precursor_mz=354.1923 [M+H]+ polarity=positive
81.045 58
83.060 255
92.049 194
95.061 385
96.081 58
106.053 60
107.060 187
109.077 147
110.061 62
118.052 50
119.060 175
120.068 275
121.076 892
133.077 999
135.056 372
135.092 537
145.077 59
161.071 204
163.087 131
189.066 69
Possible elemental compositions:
C19H23N5O2 (-0.4 ppm), C14H24ClN9 (+2.0 ppm), C14H26F3N5S (-3.1 ppm), C17H28N3O3P (-5.1 ppm); 31 CHNOPSFCl formulas within 10 ppm
Molecular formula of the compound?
C19H23N5O2
Q: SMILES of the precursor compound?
Cc1ncccc1NC(=O)C1CCC(=O)N(C2CC2)C1c1nccn1C
What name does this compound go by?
(2S,3S)-1-cyclopropyl-2-(1-methyl-1H-imidazol-2-yl)-N-(2-methylpyridin-3-yl)-6-oxopiperidine-3-carboxamide
Which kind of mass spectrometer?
Bruker timsTOF Pro 2
Energy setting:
60 eV
CCS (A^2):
187.1
